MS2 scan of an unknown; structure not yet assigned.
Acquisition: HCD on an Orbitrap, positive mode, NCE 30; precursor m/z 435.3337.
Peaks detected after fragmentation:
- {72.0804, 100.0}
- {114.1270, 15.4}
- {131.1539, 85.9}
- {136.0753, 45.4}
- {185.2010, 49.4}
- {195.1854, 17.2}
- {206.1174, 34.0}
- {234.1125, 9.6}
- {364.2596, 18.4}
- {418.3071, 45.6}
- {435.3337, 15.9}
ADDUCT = [M+H]+
FORMULA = C24H42N4O3
NAME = Philanthotoxin-74
SMILES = CCCC(=O)NC(Cc1ccc(O)cc1)C(=O)NCCCCCCCNCCCCN
